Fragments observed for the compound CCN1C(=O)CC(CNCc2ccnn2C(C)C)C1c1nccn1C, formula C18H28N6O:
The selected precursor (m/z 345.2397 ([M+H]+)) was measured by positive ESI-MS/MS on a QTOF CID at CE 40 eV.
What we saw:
81.046[100]
83.061[7]
110.072[2]
121.077[9]
123.093[43]
149.072[16]
204.137[3]
271.156[2]
